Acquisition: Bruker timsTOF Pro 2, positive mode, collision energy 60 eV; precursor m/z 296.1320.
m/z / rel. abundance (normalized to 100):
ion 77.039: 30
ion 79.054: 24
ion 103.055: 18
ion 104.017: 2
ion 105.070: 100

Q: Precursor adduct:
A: [M+H]+
Q: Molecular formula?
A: C15H21NO3S
Q: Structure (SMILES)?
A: Cc1cccc(CC(=O)N2CCC(C)S(=O)(=O)CC2)c1
